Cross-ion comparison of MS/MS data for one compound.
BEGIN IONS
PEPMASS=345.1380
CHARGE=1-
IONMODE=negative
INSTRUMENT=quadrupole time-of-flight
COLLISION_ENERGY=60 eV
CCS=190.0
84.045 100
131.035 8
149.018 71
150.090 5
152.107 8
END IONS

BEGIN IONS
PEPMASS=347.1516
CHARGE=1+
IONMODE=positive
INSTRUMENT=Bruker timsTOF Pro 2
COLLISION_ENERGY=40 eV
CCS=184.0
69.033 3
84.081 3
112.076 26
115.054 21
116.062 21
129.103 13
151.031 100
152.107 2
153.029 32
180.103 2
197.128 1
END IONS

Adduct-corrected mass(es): 346.1453 from 345.1380 as [M-H]-, 346.1443 from 347.1516 as [M+H]+.
{"formula": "C19H23ClN2O2", "fragments": "from the [M-H]- precursor, 152.107 C9H14NO-; 150.090 C9H12NO-; 84.045 C4H6NO-", "smiles": "O=C(NC1CCc2cc(Cl)ccc21)C1CCN(C(=O)C2CC2)CC1"}
